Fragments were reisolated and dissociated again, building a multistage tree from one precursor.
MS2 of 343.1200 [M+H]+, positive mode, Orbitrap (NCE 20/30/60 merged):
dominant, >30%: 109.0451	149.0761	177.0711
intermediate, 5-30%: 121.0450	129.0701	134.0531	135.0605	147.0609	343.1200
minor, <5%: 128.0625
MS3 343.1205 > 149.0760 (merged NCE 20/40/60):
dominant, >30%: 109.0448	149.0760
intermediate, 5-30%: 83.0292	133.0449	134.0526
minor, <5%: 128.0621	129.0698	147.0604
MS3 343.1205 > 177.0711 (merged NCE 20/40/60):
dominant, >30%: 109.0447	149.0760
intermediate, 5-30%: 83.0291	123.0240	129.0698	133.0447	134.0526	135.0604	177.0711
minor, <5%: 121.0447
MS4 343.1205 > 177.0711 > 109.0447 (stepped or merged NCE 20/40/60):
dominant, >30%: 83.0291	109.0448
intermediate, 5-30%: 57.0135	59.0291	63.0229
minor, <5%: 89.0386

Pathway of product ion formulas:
C17H16FN4O3+ -(C7H6N4O3)-> C10H10F+
{"formula": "C17H15FN4O3", "smiles": "c1cc(F)ccc1CC1(c2nc(-c3cn(C)c(=O)[nH]c3=O)no2)CC1"}
